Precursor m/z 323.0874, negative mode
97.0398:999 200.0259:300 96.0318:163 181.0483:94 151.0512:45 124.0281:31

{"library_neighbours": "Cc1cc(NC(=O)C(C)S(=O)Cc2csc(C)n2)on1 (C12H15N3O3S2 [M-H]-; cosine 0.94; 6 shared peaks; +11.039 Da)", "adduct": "[M-H]-", "candidate_formulas": "C15H14F6O (-0.6 ppm), C15H17FN2O3S (+0.9 ppm), C14H16N2O7 (-3.3 ppm), C10H13ClN10O (-4.8 ppm), C12H19Cl2FN4O (+8.3 ppm); 73 CHNOPSFCl formulas within 10 ppm", "formula": "C15H17FN2O3S", "fragments": "200.0259 C7H8N2O3S-, 181.0483 C10H10FS-, 151.0512 C7H7N2O2-, 124.0281 C5H4N2O2-, 97.0398 C4H5N2O-", "groups": "amide; benzene ring; aryl fluoride", "smiles": "Cc1cc(NC(=O)C(C)S(=O)Cc2ccc(C)c(F)c2)on1", "instrument": "Bruker timsTOF Pro 2", "collision_energy": "40 eV", "ccs": "177.2"}
